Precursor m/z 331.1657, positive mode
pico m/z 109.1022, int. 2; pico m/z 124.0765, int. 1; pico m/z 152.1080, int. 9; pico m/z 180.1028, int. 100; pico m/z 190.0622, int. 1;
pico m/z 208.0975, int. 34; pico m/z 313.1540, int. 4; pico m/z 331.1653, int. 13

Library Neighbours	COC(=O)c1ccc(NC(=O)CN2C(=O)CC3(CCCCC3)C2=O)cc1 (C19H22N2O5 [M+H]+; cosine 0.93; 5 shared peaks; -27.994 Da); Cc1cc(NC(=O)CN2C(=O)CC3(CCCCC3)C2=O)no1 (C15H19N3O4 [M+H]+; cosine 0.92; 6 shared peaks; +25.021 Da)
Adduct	[M+H]+
Candidate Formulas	C18H28ClFS (0.0 ppm), C18H22N2O4 (+1.4 ppm), C12H23N6O3P (+4.5 ppm); 47 CHNOPSFCl formulas within 10 ppm
Formula	C18H22N2O4
Precursor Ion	C18H23N2O4+
Fragments	313.1540 C18H21N2O3+, 208.0975 C11H14NO3+, 180.1028 C10H14NO2+, 152.1080 C9H14NO+
Groups	amide; imide; methoxy; benzene ring
Smiles	COc1cccc(NC(=O)CN2C(=O)CC3(CCCCC3)C2=O)c1
Name	2-{1,3-dioxo-2-azaspiro[4.5]decan-2-yl}-N-(3-methoxyphenyl)acetamide
Instrument	Bruker timsTOF Pro 2
Collision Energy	20 eV
Ccs	184.9
